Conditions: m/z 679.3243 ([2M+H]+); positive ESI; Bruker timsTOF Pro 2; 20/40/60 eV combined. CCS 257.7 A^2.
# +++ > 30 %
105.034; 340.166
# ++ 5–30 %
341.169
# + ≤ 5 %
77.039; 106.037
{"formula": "C19H21N3O3", "precursor_ion": "C38H43N6O6+", "smiles": "CCc1cc(C(=O)N2CCN(C(=O)c3ccccc3)CC2)cc(=O)[nH]1"}
